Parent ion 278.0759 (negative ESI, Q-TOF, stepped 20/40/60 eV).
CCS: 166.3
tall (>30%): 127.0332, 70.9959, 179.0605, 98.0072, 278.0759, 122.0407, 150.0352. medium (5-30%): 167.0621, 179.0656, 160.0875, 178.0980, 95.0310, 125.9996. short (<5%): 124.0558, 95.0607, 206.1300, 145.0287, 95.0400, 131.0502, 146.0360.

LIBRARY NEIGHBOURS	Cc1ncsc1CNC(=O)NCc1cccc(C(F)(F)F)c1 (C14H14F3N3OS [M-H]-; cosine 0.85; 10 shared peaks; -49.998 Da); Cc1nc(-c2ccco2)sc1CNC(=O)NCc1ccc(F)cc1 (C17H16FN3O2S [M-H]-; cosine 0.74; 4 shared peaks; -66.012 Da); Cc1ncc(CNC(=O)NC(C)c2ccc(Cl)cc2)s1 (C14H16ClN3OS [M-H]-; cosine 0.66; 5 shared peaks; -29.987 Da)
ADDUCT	[M-H]-
CANDIDATE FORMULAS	C8H17N5O2S2 (+2.9 ppm), C13H14FN3OS (-3.5 ppm), C13H11F2N3O2 (+4.5 ppm), C5H16ClF2N7S (-4.6 ppm), C10H15ClF5N (+6.7 ppm); 29 CHNOPSFCl formulas within 10 ppm
FORMULA	C13H14FN3OS
FRAGMENTS	167.0621 C8H8FN2O-, 127.0332 C5H7N2S-, 125.9996 C5H4NOS-, 122.0407 C7H5FN-, 98.0072 C4H4NS-, 95.0310 C6H4F-
RDBE	8
GROUPS	urea; benzene ring; thiazole; aryl fluoride
NAME	1-[(4-fluorophenyl)methyl]-3-[(4-methyl-1,3-thiazol-5-yl)methyl]urea
SMILES	Cc1ncsc1CNC(=O)NCc1ccc(F)cc1
